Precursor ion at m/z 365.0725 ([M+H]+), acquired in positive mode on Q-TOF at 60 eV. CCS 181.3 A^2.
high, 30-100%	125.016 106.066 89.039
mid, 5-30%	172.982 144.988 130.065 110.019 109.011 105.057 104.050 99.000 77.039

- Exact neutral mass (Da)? 364.0648
- Formulas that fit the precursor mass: C17H17ClN2O3S (+1.1 ppm), C17H11F3N2O4 (-5.1 ppm), C20H10F6 (-9.5 ppm); 154 CHNOPSFCl formulas within 10 ppm
- What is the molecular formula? C17H17ClN2O3S
- What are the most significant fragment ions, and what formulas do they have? 130.065 C9H8N+; 125.016 C7H6Cl+; 106.066 C7H8N+; 89.039 C7H5+; 77.039 C6H5+
- Notes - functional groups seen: lactam; sulfonamide; benzene ring; aryl chloride
- State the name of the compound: 2-chloro-3-methyl-N-(2-oxo-1-phenylpyrrolidin-3-yl)benzene-1-sulfonamide
- Proposed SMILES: Cc1cccc(S(=O)(=O)NC2CCN(c3ccccc3)C2=O)c1Cl
